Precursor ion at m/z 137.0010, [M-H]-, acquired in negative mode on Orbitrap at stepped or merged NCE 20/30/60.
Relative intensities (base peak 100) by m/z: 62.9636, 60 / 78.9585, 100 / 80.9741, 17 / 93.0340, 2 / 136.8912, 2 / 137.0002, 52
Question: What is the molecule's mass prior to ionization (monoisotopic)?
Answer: 138.0082
Question: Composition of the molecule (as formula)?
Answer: C3H7O4P
Question: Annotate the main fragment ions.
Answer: 80.9741 H2O3P-; 78.9585 O3P-; 62.9636 O2P-
Question: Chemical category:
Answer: Organic acids and derivatives > Organic phosphonic acids and derivatives > Organic phosphonic acids
Question: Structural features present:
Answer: epoxide
Question: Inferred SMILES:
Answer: CC1OC1P(=O)(O)O
Question: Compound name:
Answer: Fosfomycin
Question: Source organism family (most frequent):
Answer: Streptomycetaceae
